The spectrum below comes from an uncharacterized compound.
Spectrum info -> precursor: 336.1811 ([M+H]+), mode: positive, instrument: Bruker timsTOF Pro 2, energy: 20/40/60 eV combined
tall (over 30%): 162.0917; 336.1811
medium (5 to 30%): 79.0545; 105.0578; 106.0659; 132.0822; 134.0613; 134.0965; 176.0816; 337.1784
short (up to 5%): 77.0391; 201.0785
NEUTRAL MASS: 335.1746
PRECURSOR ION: C19H22N5O+
FRAGMENTS: 162.0917 C10H12NO+; 134.0965 C9H12N+; 134.0613 C8H8NO+; 106.0659 C7H8N+; 79.0545 C6H7+
DIAGNOSTIC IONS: 77.0391 = phenyl
FORMULA: C19H21N5O
RDBE: 12
GROUPS: amide, aniline nitrogen, benzene ring
SMILES: CCN(C)c1ccc(C(=O)Nc2ccc(-c3nncn3C)cc2)cc1
